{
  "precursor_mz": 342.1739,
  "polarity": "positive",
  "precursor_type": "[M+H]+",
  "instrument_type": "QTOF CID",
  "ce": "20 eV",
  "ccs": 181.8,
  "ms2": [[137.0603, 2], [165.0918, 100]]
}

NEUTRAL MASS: 341.1661
FORMULA: C17H27NO4S
PRECURSOR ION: C17H28NO4S+
SMILES: CCOc1cc(CN2CCC(C)(C)S(=O)(=O)CC2)ccc1OC
